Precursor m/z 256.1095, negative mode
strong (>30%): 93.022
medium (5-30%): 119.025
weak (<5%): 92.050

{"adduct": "[M-H]-", "formula": "C14H15N3O2", "fragments": "119.025 C6H3N2O-, 93.022 C5H3NO-, 92.050 C6H6N-", "rdbe": "9", "groups": "amide, pyridine", "name": "5-{1-methyl-1H,2H,3H,4H-pyrrolo[1,2-a]pyrazine-2-carbonyl}pyridin-2-ol", "smiles": "CC1c2cccn2CCN1C(=O)c1ccc(O)nc1", "instrument": "Bruker timsTOF Pro 2", "collision_energy": "60 eV", "ccs": "164.1"}
